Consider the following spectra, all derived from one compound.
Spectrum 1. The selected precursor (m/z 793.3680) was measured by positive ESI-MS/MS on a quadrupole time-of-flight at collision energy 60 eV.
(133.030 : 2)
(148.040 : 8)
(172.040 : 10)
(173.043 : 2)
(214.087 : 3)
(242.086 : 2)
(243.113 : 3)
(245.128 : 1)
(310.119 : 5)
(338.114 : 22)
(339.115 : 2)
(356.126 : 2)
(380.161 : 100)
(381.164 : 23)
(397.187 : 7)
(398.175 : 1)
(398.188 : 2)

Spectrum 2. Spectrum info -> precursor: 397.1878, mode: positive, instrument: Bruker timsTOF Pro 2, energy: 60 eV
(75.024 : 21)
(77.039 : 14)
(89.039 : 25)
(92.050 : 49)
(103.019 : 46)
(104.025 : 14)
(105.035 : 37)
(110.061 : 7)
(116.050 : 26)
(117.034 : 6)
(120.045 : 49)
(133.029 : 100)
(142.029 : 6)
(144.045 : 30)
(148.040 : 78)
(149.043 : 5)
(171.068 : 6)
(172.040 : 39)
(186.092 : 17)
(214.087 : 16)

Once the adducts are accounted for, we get 396.1804 from 793.3680 as [2M+H]+, 396.1805 from 397.1878 as [M+H]+.
Elemental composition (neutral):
C21H24N4O4
What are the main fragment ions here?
from the [2M+H]+ precursor, 397.187 C21H25N4O4+; 380.161 C21H22N3O4+; 338.114 C18H16N3O4+; 172.040 C10H6NO2+; 148.040 C8H6NO2+
Identify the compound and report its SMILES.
c1(C(C)C)cc(C(=O)N2CC3CN(C(=O)c4cccc(C(N)=O)c4)CC3C2)on1
